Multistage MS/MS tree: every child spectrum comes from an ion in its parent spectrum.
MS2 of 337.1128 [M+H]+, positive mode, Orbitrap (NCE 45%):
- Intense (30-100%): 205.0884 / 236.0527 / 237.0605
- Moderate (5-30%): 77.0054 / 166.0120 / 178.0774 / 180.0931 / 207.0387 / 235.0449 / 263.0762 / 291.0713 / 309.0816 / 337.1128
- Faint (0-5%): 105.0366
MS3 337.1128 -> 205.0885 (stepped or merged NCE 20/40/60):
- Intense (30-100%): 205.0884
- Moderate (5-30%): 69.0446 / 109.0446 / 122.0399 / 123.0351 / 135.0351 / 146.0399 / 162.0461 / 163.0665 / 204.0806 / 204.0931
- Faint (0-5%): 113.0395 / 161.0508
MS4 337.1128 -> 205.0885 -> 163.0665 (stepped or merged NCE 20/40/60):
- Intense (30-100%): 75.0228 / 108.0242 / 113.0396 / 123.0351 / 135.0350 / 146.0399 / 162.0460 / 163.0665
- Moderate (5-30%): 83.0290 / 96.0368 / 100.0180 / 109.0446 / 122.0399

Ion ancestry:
C15H18FN4O2S+ -(C5H8O2S)-> C10H10FN4+ -(CH2N2)-> C9H8FN2+
Formula: C15H17FN4O2S
Smiles: CCOC(=O)C(C)Sc1nnc2n1CCN2c1ccc(F)cc1
